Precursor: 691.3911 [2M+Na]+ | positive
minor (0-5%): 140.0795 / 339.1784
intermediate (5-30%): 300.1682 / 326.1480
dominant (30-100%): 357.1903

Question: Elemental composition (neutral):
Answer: C17H26N4O3
Question: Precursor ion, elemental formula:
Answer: C34H52N8NaO6+
Question: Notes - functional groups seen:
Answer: amide; urea; benzene ring
Question: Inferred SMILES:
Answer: CNC(=O)NCCNC(=O)CNC(=O)c1ccc(C(C)(C)C)cc1
Question: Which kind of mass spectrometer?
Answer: Bruker timsTOF Pro 2
Question: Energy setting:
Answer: 60 eV
Question: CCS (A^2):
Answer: 266.3
